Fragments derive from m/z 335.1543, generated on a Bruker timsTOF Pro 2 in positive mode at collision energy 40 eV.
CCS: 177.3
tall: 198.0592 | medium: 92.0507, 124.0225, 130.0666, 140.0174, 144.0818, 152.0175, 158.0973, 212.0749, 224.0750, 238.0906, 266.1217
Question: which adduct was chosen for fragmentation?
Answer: [M+H]+
Question: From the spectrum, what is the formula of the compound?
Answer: C16H22N4O2S
Question: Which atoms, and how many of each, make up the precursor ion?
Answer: C16H23N4O2S+
Question: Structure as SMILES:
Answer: c1cn(CC2CCN(c3ccccc3S(=O)(=O)CC)CC2)nn1
